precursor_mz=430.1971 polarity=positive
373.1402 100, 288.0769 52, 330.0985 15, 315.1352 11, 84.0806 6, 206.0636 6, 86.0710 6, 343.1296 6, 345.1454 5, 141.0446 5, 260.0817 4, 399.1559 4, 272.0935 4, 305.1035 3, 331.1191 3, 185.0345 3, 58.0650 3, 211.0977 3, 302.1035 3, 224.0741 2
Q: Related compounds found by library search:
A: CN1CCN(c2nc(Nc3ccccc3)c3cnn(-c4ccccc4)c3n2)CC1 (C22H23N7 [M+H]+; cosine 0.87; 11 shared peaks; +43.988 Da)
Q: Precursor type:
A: [M+H]+
Q: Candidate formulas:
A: C20H29F2N3O3S (+0.1 ppm), C17H34Cl2FN5S (+0.5 ppm), C12H25F2N9O6 (+0.6 ppm), C23H23N7O2 (-3.5 ppm), C15H32FN5O4S2 (+4.3 ppm); 59 CHNOPSFCl formulas within 5 ppm
Q: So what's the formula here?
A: C23H23N7O2
Q: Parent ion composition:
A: C23H24N7O2+
Q: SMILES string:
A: CN1CCN(c2nc(Nc3ccc4c(c3)OCO4)c3cnn(-c4ccccc4)c3n2)CC1
Q: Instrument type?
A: Orbitrap ID-X
Q: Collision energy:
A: NCE 60%
